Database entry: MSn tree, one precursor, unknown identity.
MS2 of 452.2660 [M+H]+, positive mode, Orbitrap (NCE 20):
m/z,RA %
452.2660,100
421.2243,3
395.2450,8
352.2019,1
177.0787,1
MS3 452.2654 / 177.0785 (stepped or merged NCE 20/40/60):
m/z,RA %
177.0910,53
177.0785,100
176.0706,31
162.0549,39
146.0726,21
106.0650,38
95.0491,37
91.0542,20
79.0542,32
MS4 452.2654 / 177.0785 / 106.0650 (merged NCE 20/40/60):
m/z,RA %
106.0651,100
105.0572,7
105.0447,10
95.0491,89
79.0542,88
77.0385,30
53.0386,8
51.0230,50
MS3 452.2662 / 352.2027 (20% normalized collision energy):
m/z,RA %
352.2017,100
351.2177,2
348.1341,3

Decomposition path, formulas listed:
C25H34N5O3+, minus C15H23N4O gives C10H11NO2+, minus C3H3O2 gives C7H8N+
C25H34N5O3+, minus C4H8N2O gives C21H26N3O2+
Neutral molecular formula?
C25H33N5O3
Chemical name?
(rac)-BAY1238097
Proposed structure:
CNC(=O)N1N=C(c2ccc(N3CCN(C)CC3)cc2)c2cc(OC)c(OC)cc2CC1C
